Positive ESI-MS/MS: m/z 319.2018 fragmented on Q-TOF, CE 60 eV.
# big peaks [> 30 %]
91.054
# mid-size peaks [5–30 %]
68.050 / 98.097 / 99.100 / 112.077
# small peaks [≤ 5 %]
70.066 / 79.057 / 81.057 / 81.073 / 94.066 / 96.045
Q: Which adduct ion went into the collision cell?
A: [M+H]+
Q: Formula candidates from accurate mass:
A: C18H26N2O3 (+0.6 ppm), C12H27N6O2P (+3.8 ppm), C18H29ClF2 (+6.1 ppm); 16 CHNOPSFCl formulas within 10 ppm
Q: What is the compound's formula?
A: C18H26N2O3
Q: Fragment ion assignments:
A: 98.097 C6H12N+, 91.054 C7H7+, 68.050 C4H6N+
Q: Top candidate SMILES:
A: CC(CCc1ccccc1)NC(=O)C(=O)N1CCC(C(C)O)C1
Q: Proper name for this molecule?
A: 2-[3-(1-hydroxyethyl)pyrrolidin-1-yl]-2-oxo-N-(4-phenylbutan-2-yl)acetamide
